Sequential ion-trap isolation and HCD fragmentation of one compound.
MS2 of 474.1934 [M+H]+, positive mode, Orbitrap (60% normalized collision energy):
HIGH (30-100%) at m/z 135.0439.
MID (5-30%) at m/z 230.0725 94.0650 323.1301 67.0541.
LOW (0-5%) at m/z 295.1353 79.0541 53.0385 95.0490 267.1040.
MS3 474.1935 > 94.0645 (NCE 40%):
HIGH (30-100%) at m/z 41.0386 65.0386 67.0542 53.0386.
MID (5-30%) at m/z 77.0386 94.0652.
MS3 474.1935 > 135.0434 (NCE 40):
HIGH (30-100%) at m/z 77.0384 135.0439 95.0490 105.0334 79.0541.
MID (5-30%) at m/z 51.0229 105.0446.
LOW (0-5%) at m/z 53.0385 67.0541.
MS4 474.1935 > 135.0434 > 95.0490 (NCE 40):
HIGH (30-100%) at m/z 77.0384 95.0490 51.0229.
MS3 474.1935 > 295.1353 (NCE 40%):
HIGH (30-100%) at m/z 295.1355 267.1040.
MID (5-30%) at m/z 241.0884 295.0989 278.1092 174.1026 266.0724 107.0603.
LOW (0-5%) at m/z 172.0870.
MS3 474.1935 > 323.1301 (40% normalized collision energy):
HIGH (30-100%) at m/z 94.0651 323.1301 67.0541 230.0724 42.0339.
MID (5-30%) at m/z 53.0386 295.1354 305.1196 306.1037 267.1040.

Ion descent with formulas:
C26H25FN5O3+ -(C20H17FN4O3)-> C6H8N+
C26H25FN5O3+ -(C18H18FN5O)-> C8H7O2+ -(C2O)-> C6H7O+
C26H25FN5O3+ -(C9H9NO3)-> C17H16FN4+
C26H25FN5O3+ -(C8H9NO2)-> C18H16FN4O+
1. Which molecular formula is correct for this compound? C26H24FN5O3
2. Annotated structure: O=C(NCc1ccc2c(c1)OCO2)C1CCCN(c2nccn3nc(-c4ccc(F)cc4)cc23)C1
3. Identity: N-[(2H-1,3-BENZODIOXOL-5-YL)METHYL]-1-[2-(4-FLUOROPHENYL)PYRAZOLO[1,5-A]PYRAZIN-4-YL]PIPERIDINE-3-CARBOXAMIDE
